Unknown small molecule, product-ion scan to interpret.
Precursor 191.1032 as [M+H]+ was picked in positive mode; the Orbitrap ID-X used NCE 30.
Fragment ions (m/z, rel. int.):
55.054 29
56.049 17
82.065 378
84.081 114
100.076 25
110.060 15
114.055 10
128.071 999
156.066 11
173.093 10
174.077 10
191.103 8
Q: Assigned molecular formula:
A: C7H14N2O4
Q: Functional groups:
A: carboxylic acid; primary amine
Q: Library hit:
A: 2,6-Diaminopimelic acid
Q: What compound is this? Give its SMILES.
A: NC(CCCC(N)C(=O)O)C(=O)O
Q: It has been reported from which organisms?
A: Escherichia coli, Streptomyces sundarbansensis, Streptomyces koyangensis, Streptomyces indicus and 12 more
